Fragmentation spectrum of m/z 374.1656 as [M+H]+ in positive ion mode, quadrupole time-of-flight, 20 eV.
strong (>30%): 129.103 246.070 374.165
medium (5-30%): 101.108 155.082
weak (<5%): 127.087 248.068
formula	C18H23N5O2S
smiles	CN1CCCN(C(=O)Nc2nnc(C(C)(C)c3ccccc3)s2)CC1=O
name	4-methyl-3-oxo-N-[5-(2-phenylpropan-2-yl)-1,3,4-thiadiazol-2-yl]-1,4-diazepane-1-carboxamide
